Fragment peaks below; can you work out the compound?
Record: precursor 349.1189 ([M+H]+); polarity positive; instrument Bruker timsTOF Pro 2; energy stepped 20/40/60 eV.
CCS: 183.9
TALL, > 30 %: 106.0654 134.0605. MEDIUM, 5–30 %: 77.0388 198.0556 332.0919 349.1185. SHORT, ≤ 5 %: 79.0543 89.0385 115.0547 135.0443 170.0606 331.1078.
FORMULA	C20H16N2O4
SMILES	c1(Oc2ncccc2C(=O)OCc2ccc(C(N)=O)cc2)ccccc1
